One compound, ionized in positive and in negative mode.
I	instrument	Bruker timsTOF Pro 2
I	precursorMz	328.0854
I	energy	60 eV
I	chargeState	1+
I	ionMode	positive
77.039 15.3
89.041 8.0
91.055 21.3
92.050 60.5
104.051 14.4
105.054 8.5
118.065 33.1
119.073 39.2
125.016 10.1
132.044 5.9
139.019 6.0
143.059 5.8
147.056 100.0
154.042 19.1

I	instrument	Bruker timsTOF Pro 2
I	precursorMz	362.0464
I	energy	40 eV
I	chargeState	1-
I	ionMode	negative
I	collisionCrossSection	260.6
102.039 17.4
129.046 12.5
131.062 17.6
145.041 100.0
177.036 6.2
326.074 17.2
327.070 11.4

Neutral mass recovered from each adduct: 327.0781 from 328.0854 as [M+H]+, 327.0770 from 362.0464 as [M+Cl]-.
1. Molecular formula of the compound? C17H14ClN3O2
2. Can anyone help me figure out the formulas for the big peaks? from the [M+Cl]- precursor, 145.041 C8H5N2O-, 131.062 C8H7N2-, 129.046 C8H5N2-
3. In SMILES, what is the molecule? Cc1c(Cl)cccc1NC(=O)Cn1ncc(=O)c2ccccc21
